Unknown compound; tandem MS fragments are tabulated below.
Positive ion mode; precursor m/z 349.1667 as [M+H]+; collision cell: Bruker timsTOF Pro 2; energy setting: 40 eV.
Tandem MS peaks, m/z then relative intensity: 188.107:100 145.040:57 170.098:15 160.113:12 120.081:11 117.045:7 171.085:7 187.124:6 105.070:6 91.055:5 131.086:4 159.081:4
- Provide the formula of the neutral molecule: C20H20N4O2
- Candidate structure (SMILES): O=C(NC(CN1CCCC1=O)c1ccccc1)c1cccc2cn[nH]c12
